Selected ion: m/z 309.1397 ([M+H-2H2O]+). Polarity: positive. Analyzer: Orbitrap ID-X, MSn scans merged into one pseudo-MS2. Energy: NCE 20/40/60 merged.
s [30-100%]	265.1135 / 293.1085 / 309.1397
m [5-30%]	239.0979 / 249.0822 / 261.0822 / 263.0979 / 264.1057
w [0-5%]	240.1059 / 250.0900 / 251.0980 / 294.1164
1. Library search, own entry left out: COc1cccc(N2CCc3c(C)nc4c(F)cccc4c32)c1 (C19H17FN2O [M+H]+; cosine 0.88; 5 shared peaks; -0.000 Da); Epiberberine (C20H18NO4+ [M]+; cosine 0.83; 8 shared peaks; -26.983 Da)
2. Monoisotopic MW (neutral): 344.1525
3. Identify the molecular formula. C22H20N2O2
4. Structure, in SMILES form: Cc1ccccc1N1CC(C(=O)Nc2ccc3ccccc3c2)CC1=O
